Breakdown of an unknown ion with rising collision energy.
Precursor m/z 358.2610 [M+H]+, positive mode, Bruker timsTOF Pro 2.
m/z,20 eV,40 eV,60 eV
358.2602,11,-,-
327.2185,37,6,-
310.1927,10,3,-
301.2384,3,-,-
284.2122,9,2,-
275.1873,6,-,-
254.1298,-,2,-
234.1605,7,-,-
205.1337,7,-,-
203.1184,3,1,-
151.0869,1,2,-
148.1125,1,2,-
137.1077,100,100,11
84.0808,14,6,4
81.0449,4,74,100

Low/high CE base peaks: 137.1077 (C8H13N2+) / 81.0449 (C4H5N2+).
Fragments: 327.2185 C19H27N4O+, 310.1927 C19H24N3O+, 137.1077 C8H13N2+, 84.0808 C5H10N+, 81.0449 C4H5N2+
Formula: C20H31N5O
Name: N,1-dimethyl-5-(1-{[1-(2-methylpropyl)-1H-pyrazol-4-yl]methyl}piperidin-2-yl)-1H-pyrrole-2-carboxamide
Smiles: CNC(=O)c1ccc(C2CCCCN2Cc2cnn(CC(C)C)c2)n1C
